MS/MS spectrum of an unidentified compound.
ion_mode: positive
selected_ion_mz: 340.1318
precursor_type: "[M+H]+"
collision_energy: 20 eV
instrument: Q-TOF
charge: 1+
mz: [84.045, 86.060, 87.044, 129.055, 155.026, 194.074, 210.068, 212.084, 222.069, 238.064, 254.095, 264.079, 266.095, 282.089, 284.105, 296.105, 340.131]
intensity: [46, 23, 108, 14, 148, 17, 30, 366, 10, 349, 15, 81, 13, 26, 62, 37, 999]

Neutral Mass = 339.1237
Precursor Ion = C17H23ClNO4+
Formula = C17H22ClNO4
Rdbe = 7
Smiles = CC1COC(c2ccccc2Cl)CN1C(=O)CC1OCCCO1
